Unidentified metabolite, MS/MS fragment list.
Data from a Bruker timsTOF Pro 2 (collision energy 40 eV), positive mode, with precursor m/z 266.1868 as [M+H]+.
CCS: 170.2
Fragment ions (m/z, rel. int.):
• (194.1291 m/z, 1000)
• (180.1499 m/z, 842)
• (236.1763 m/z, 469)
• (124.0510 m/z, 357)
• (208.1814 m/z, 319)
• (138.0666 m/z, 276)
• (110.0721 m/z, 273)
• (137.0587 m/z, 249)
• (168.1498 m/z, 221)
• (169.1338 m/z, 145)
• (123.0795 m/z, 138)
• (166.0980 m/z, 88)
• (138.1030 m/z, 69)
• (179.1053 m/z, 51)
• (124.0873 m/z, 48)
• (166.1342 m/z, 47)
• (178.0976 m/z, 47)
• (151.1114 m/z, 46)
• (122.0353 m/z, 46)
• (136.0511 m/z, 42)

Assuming [M+H]+, what neutral mass results? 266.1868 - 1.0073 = 265.1795 Da.
There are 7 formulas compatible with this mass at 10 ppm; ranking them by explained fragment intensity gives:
C14H23N3O2 +1.9 ppm, 100%
C12H28NO3P -4.4 ppm, 87%
C7H20FN9O +7.7 ppm, 78%
C13H28ClNO2 -5.0 ppm, 49%
On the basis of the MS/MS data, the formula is C14H23N3O2 (+1.9 ppm; 5 rings and double bonds).
Product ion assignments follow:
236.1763 C13H22N3O+, loss of formaldehyde (CH2O)
208.1814 C12H22N3+, loss of C2H2O2
194.1291 C10H16N3O+, loss of C4H8O
180.1499 C10H18N3+, loss of C4H6O2
168.1498 C9H18N3+, loss of C5H6O2
166.0980 C8H12N3O+, loss of C6H12O
138.0666 C6H8N3O+, loss of C8H16O
124.0510 C5H6N3O+, loss of C9H18O
110.0721 C5H8N3+, loss of C9H16O2
Structural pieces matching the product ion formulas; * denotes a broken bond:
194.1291 *C(=O)Nc1cc(CC(C)(C)C)nn1C
168.1498 *Nc1cc(CC(C)(C)C)nn1C
138.0666 *Cc1cc(NC(*)=O)n(C)n1
124.0510 *C(=O)Nc1cc(*)nn1C
The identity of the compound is Cn1nc(CC(C)(C)C)cc1NC(=O)C1(C)COC1, formula C14H23N3O2.
